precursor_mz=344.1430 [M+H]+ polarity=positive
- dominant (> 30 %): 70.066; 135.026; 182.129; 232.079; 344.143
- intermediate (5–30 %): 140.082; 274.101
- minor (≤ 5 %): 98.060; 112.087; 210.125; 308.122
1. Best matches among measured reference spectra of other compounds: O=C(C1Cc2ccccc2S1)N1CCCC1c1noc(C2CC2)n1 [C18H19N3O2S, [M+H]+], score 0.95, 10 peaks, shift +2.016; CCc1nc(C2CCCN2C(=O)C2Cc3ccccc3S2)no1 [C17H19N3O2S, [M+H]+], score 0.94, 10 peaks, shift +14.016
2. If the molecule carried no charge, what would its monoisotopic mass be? 343.1354
3. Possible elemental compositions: C16H15F2N7 (+0.1 ppm), C18H21N3O2S (+0.8 ppm), C15H22ClF4NO (+9.1 ppm); 59 CHNOPSFCl formulas within 10 ppm
4. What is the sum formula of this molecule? C18H21N3O2S
5. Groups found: amide, thioether, benzene ring, pyrrolidine
6. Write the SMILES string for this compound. CC(C)c1nc(C2CCCN2C(=O)C2Cc3ccccc3S2)no1
7. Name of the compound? 3-[1-(2,3-dihydro-1-benzothiophene-2-carbonyl)pyrrolidin-2-yl]-5-(propan-2-yl)-1,2,4-oxadiazole
8. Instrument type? Bruker timsTOF Pro 2
9. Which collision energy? 20 eV
10. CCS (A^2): 176.8
